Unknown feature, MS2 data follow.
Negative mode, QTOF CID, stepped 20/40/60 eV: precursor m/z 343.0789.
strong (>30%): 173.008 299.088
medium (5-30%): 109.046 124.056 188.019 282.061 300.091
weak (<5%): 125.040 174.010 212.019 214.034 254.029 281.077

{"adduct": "[M-H]-", "neutral_mass": "344.0842", "formula": "C14H17FN2O5S", "smiles": "c1c(S(=O)(=O)NCC2(CC(N)=O)CC2)cc(C(=O)O)c(F)c1C", "name": "5-({[1-(carbamoylmethyl)cyclopropyl]methyl}sulfamoyl)-2-fluoro-3-methylbenzoic acid"}
